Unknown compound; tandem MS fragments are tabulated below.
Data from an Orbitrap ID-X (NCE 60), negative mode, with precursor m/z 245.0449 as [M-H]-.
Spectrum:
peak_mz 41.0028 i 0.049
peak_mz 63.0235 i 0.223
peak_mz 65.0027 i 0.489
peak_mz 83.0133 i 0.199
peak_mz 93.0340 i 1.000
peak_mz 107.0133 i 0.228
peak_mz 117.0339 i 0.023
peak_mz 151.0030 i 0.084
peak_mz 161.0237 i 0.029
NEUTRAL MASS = 246.0528
PRECURSOR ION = C13H9O5-
FRAGMENTS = 151.0030 C7H3O4-, 107.0133 C6H3O2-, 93.0340 C6H5O-, 63.0235 C5H3-
FORMULA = C13H10O5
RDBE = 9
CLASS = Benzenoids / Benzene and substituted derivatives
NP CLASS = Polyketides / Phloroglucinols / Acyl phloroglucinols
GROUPS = ketone, phenol, benzene ring
SMILES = O=C(c1ccc(O)cc1)c1c(O)cc(O)cc1O
NAME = iriflophenone
